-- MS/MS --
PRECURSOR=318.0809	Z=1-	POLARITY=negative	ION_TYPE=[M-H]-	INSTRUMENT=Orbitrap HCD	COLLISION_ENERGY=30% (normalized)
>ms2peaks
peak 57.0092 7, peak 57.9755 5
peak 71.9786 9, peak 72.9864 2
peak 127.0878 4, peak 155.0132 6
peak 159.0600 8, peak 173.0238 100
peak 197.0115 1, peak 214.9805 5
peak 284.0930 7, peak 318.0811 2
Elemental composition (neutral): C11H18ClN5O2S. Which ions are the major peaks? 173.0238 C5H6ClN4O-; 159.0600 C6H11N2OS-; 155.0132 C5H4ClN4-; 71.9786 CN2S-; 57.0092 CHN2O-. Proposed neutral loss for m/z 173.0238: C6H11NOS. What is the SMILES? CCOCCCNC(=S)NNC(=O)c1nn(C)cc1Cl.
